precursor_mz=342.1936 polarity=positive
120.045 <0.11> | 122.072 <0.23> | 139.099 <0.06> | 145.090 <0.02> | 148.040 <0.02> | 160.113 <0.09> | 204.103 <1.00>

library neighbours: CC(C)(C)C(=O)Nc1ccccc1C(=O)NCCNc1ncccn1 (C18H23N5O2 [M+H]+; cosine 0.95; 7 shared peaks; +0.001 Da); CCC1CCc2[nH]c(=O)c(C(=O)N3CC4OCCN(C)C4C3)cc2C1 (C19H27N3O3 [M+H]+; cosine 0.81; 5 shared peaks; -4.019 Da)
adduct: [M+H]+
candidate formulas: C18H23N5O2 (+3.4 ppm), C14H28FNO7 (+3.9 ppm), C13H29FN3O4P (-4.8 ppm); 31 CHNOPSFCl formulas within 10 ppm
formula: C18H23N5O2
fragments: 204.103 C12H14NO2+, 122.072 C6H8N3+, 120.045 C7H6NO+
smiles: CC(C)(C)C(=O)Nc1ccccc1C(=O)NC1CCCn2ncnc21
name: 2-(2,2-dimethylpropanamido)-N-{5H,6H,7H,8H-[1,2,4]triazolo[1,5-a]pyridin-8-yl}benzamide
instrument: Bruker timsTOF Pro 2
collision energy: 40 eV
